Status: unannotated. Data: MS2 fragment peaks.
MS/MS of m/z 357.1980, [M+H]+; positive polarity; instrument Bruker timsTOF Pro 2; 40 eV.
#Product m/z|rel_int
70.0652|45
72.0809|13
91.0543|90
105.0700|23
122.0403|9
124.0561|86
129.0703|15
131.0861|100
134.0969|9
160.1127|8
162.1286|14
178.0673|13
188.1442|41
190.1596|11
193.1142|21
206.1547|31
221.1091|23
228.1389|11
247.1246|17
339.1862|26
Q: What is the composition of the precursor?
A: C21H26FN2O2+
Q: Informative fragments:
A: 91.0543 = benzyl/tropylium; 70.0652 = pyrrolinium (proline/pyrrolidine immonium)
Q: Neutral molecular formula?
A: C21H25FN2O2
Q: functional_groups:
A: lactam, alcohol, tertiary amine, benzene ring, aryl fluoride
Q: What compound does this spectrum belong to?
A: 1-(2-fluorophenyl)-3-[(2-hydroxy-4-phenylbutyl)(methyl)amino]pyrrolidin-2-one
Q: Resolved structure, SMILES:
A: CN(CC(O)CCc1ccccc1)C1CCN(c2ccccc2F)C1=O
